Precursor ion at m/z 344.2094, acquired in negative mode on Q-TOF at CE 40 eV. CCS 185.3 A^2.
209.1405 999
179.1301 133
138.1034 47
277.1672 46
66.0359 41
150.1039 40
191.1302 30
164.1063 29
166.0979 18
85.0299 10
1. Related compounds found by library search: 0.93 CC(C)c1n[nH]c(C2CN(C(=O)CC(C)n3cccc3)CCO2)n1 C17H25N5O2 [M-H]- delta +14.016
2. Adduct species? [M-H]-
3. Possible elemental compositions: C18H27N5O2 (+0.6 ppm), C15H28FN5O3 (-2.7 ppm), C16H32N3O3P (-4.2 ppm), C15H31N5O2S (-9.2 ppm), C13H25F2N9 (-9.9 ppm); 18 CHNOPSFCl formulas within 10 ppm
4. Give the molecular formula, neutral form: C18H27N5O2
5. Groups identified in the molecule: amide; morpholine
6. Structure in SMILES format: C1COC(c2nc(C(C)(C)C)n[nH]2)CN1C(=O)CC(C)n1cccc1
